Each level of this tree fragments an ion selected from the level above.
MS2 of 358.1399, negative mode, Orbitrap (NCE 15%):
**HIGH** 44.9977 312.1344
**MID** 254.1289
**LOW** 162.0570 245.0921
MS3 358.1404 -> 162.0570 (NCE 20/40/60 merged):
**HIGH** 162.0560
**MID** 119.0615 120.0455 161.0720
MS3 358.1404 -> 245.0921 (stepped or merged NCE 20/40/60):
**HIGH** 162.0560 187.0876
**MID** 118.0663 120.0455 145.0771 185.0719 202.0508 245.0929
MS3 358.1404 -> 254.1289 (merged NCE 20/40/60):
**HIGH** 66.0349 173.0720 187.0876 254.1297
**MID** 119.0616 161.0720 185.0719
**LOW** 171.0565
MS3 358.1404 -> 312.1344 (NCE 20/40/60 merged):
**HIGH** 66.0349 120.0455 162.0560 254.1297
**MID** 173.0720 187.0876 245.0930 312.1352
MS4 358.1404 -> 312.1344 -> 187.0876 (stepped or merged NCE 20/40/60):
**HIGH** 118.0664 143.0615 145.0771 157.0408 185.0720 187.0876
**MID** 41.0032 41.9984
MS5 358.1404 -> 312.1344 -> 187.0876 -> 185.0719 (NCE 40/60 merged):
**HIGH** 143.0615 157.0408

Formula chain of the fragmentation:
C18H20N3O5- -(C9H12N2O3)-> C9H8NO2-
C18H20N3O5- -(C5H7NO2)-> C13H13N2O3-
C18H20N3O5- -(C3H4O4)-> C15H16N3O-
C18H20N3O5- -(CH2O2)-> C17H18N3O3- -(C6H7NO2)-> C11H11N2O- -(H2)-> C11H9N2O-
Precursor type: [M+HCOO]-. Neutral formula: C17H19N3O3. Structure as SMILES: O=C(COc1ccc2c(c1)NC(=O)CC2)NCCn1cccc1.
